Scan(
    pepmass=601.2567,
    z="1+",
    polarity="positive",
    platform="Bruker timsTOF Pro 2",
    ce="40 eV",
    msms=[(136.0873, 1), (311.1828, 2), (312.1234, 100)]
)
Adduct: [2M+Na]+
Formula: C14H16FN5O
Smiles: Cc1nc(C2CCCCN2C(=O)c2ccncc2F)n[nH]1
